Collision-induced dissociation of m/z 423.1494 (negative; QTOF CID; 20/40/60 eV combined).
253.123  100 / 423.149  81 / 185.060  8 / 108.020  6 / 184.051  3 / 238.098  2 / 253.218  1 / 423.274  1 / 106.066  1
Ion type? [M-H]-
Which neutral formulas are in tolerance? C22H24N4O3S (-0.6 ppm), C17H25ClN8OS (+1.5 ppm), C19H27F3O5S (+8.4 ppm); 197 CHNOPSFCl formulas within 10 ppm
Give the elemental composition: C22H24N4O3S
Top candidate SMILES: C1CC1C(C)n1nccc1NC(=O)c1cccc(S(=O)(=O)N(C)c2ccccc2)c1
Annotated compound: N-[1-(1-cyclopropylethyl)-1H-pyrazol-5-yl]-3-[methyl(phenyl)sulfamoyl]benzamide
